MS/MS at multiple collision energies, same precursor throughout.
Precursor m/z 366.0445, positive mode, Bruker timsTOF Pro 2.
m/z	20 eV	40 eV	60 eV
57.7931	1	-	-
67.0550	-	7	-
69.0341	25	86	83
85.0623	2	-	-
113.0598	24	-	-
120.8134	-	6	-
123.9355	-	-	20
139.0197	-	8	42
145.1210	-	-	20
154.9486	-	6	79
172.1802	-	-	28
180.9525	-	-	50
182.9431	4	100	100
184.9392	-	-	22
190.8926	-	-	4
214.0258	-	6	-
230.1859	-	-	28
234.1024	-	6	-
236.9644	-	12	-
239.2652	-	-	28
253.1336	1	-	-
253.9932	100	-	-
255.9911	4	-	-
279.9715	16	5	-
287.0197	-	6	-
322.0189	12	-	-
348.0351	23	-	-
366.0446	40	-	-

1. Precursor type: [M+H]+
2. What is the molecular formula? C15H16BrN3O3
3. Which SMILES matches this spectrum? CC1OCCC1C(=O)NCc1noc(-c2cccc(Br)c2)n1
